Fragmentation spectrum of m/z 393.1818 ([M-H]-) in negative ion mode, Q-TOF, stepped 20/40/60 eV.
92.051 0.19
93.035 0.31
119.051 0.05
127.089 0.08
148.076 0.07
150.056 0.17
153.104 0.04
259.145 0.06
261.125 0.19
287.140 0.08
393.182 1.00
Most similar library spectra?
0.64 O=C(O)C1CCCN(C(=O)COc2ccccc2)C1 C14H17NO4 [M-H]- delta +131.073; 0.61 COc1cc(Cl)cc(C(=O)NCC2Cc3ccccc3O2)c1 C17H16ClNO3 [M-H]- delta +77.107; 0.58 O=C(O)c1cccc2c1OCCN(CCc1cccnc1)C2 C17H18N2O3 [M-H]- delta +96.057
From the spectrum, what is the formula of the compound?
C23H26N2O4
Chemical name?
N-(3,4-dihydro-2H-1-benzopyran-3-yl)-1-(2-phenoxyacetyl)piperidine-4-carboxamide
Which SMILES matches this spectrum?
c1ccccc1OCC(=O)N1CCC(C(=O)NC2COc3ccccc3C2)CC1
